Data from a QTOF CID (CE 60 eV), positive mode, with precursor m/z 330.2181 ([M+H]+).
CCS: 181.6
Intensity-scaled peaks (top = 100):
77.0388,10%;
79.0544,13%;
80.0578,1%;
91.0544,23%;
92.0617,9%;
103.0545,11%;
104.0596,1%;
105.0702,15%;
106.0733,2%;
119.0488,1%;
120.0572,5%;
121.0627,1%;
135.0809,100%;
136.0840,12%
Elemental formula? C19H27N3O2. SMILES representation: COc1ccc(CN2CCCC(c3noc(C(C)C)n3)C2)c(C)c1. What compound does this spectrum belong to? 1-[(4-methoxy-2-methylphenyl)methyl]-3-[5-(propan-2-yl)-1,2,4-oxadiazol-3-yl]piperidine.
